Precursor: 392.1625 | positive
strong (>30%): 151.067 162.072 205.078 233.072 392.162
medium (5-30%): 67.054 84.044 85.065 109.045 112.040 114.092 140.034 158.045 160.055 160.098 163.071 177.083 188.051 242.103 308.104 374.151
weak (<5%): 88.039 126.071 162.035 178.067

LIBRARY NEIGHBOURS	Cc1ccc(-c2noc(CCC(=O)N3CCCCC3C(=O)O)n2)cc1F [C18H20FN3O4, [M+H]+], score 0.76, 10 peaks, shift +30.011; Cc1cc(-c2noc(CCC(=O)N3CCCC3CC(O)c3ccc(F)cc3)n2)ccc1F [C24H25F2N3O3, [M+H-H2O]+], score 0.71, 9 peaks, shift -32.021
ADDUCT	[M+H]+
FORMULA	C19H22FN3O5
FRAGMENTS	233.072 C12H10FN2O2+; 205.078 C11H10FN2O+; 151.067 C8H8FN2+
DIAGNOSTIC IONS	109.045 = fluorobenzyl
RDBE	10
NAME	2-{3-[3-(3-fluoro-4-methylphenyl)-1,2,4-oxadiazol-5-yl]-N-(oxan-4-yl)propanamido}acetic acid
SMILES	Cc1ccc(-c2noc(CCC(=O)N(CC(=O)O)C3CCOCC3)n2)cc1F
INSTRUMENT	Bruker timsTOF Pro 2
COLLISION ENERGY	stepped 20/40/60 eV
CCS	194.6
